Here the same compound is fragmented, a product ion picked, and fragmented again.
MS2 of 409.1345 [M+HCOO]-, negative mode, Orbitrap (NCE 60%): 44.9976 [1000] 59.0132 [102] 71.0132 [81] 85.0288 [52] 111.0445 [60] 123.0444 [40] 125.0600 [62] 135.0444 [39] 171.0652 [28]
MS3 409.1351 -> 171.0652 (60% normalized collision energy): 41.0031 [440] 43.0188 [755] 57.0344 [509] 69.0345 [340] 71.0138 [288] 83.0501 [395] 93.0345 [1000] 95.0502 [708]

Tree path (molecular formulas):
C16H25O12- -(C8H14O8)-> C8H11O4-
- Which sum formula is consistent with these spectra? C15H24O10
- How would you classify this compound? Organic oxygen compounds / Organooxygen compounds
- Structure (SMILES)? OCC1OC(OC2OCCC3C(O)C4OC4(CO)C23)C(O)C(O)C1O
- Name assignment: Dihydrocatalpol
